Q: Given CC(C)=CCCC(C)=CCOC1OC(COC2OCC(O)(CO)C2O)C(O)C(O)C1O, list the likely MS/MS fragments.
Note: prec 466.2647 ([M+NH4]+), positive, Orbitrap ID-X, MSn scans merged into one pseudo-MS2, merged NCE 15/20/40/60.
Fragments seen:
[
(81.0697,100) C6H9+,
(137.1325,65) C10H17+,
(133.0495,49) C5H9O4+,
(115.0389,43) C5H7O3+,
(295.1030,35) C11H19O9+,
(95.0854,32) C7H11+,
(69.0334,23) C4H5O+,
(259.0815,22) C11H15O7+,
(85.0283,20) C4H5O2+,
(97.0283,14) C5H5O2+,
(150.0762,11),
(145.0496,10) C6H9O4+,
(87.0439,10) C4H7O2+,
(67.0541,9) C5H7+,
(57.0334,9) C3H5O+,
(79.0541,9) C6H7+,
(55.0542,7) C4H7+,
(41.0387,7) C3H5+,
(57.0699,6) C4H9+,
(163.0602,6) C6H11O5+
]
